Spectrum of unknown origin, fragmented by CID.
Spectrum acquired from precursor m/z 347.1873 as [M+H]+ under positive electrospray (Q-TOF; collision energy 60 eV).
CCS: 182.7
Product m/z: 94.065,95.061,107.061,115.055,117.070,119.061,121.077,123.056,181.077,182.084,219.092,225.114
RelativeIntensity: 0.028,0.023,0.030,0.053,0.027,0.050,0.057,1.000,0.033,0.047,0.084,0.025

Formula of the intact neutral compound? C21H22N4O
Structure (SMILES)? Cc1[nH]nc(C(=O)Nc2ccccc2N2CCc3ccccc3C2)c1C
Library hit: 4,5-dimethyl-N-[2-(1,2,3,4-tetrahydroisoquinolin-2-yl)phenyl]-1H-pyrazole-3-carboxamide
